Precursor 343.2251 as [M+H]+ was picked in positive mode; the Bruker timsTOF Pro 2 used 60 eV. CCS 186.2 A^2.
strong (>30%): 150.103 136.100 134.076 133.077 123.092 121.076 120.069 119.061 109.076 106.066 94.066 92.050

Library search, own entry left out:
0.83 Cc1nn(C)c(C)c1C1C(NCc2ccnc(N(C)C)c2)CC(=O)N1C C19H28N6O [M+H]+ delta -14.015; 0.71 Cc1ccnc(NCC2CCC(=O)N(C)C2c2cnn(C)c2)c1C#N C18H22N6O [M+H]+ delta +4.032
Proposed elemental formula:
C18H26N6O
Fragment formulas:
150.103 C8H12N3+; 136.100 C8H12N2+; 133.077 C8H9N2+; 123.092 C7H11N2+; 121.076 C7H9N2+; 120.069 C7H8N2+; 109.076 C6H9N2+; 106.066 C7H8N+
What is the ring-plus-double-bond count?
9
Propose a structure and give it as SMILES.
Cc1c(C2C(NCc3ccnc(N(C)C)c3)CC(=O)N2C)cnn1C
